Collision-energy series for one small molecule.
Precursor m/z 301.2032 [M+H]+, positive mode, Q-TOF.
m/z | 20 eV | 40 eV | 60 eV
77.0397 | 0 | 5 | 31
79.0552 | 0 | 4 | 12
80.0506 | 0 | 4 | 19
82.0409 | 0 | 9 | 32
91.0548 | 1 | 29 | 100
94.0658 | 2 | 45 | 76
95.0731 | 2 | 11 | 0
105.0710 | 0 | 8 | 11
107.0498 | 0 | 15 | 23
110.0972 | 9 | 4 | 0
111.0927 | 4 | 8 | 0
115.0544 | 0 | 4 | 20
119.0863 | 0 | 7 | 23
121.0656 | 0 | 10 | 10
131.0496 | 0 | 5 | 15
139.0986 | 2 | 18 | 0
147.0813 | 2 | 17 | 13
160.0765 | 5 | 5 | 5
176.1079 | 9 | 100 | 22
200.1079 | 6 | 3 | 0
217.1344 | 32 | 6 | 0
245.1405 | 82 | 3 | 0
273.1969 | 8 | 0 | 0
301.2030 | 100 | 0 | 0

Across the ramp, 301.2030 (C17H25N4O+) is the base peak at the low end and 91.0548 (C7H7+) at the high end.
- Assigned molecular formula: C17H24N4O
- Can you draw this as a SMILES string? CC1COc2ccccc2CN1Cc1cn(C(C)(C)C)nn1
